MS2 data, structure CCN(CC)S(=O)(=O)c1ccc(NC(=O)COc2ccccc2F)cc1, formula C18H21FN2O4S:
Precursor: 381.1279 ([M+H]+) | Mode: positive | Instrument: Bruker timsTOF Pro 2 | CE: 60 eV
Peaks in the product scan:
168.0809 5
141.0699 7
133.0526 72 C8H7NO+
132.0448 7 C8H6NO+
125.0401 23 C7H6FO+
120.0447 8 C7H6NO+
105.0575 78 C7H7N+
104.0499 100 C7H6N+
97.0452 20 C6H6F+
95.0295 9 C6H4F+
92.0256 5 C6H4O+
79.0411 5
78.0456 15 C6H6+
78.0338 10
77.0385 27 C6H5+
72.0809 7 C4H10N+
